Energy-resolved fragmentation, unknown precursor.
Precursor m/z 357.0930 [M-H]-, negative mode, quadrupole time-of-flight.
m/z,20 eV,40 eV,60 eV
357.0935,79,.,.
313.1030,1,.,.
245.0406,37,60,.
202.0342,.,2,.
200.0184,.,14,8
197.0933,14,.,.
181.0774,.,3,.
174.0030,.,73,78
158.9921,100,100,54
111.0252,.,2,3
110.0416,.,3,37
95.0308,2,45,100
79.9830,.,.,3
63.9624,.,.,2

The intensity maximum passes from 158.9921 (C6H4FO2S-) at low energy to 95.0308 (C6H4F-) at high energy.
{"fragments": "245.0406 C9H10FN2O3S-, 200.0184 C8H7FNO2S-, 197.0933 C9H13N2O3-, 174.0030 C6H5FNO2S-, 158.9921 C6H4FO2S-, 95.0308 C6H4F-", "formula": "C15H19FN2O5S", "smiles": "CC(NS(=O)(=O)c1ccc(F)cc1)C(=O)NC1(CC(=O)O)CCC1", "name": "2-{1-[2-(4-fluorobenzenesulfonamido)propanamido]cyclobutyl}acetic acid"}
